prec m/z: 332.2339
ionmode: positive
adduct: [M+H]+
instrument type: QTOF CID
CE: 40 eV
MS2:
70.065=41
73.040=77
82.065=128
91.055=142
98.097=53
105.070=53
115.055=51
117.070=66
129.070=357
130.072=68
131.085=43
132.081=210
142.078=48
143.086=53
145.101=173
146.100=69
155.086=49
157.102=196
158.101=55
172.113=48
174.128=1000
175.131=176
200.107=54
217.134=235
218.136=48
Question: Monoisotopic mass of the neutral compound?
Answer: 331.2260
Question: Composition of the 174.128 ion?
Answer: C12H16N+
Question: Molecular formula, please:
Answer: C19H29N3O2
Question: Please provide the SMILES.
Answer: C1(CN)(c2ccccc2)CCN(C(=O)NC2CCOC2(C)C)CC1
